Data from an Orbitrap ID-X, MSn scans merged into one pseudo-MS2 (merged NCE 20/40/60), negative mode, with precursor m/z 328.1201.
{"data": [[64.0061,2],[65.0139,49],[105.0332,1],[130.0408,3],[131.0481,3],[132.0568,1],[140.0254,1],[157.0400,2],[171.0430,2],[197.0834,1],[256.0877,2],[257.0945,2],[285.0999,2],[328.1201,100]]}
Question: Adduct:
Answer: [M-H]-
Question: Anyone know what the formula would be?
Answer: C19H15N5O
Question: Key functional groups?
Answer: nitrile, benzene ring, furan, pyrazole, pyrimidine
Question: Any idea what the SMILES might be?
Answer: Cc1cccc(-c2cc3nc(-c4ccc(C)o4)c(C#N)c(N)n3n2)c1
